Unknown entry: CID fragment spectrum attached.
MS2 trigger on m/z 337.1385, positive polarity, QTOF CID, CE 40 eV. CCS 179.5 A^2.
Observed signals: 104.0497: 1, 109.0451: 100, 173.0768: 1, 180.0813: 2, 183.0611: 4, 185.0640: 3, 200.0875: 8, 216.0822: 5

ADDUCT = [M+H]+
FORMULA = C17H21FN2O2S
SMILES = CCN(CC)S(=O)(=O)c1ccc(NCc2ccccc2F)cc1
